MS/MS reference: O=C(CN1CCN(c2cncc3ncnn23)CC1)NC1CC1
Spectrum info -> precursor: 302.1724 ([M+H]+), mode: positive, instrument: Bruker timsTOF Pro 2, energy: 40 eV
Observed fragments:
97.0768: 15 C5H9N2+
109.0517: 29
162.0785: 30 C7H8N5+
174.0782: 15 C8H8N5+
187.0734: 13 C8H7N6+
188.0939: 31 C9H10N5+
202.0968: 37
217.1203: 100 C10H13N6+
CCS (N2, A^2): 176.1
